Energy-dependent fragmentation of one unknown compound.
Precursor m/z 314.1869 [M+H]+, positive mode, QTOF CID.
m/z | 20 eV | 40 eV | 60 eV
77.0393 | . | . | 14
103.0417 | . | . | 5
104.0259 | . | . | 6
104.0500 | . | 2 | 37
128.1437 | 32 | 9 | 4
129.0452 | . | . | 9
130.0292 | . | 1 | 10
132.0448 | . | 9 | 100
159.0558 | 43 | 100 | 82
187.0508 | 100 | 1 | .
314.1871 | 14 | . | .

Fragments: 187.0508 C10H7N2O2+, 159.0558 C9H7N2O+, 130.0292 C8H4NO+, 128.1437 C8H18N+, 104.0500 C7H6N+, 77.0393 C6H5+
Formula: C18H23N3O2
Name: 2-[2-(4-ethylazepan-1-yl)-2-oxoethyl]-1,2-dihydrophthalazin-1-one
Smiles: CCC1CCCN(C(=O)Cn2ncc3ccccc3c2=O)CC1
